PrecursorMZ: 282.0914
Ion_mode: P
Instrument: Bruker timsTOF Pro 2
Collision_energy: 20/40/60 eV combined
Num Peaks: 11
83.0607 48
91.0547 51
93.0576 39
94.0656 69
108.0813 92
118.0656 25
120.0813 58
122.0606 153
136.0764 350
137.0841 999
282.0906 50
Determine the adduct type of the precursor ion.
[M+H]+
Formula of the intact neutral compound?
C12H15N3O3S
Anyone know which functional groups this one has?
phenol, aniline nitrogen, sulfonamide, benzene ring, imidazole
In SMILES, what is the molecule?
Cc1ccc(NS(=O)(=O)c2cn(C)cn2)c(C)c1O
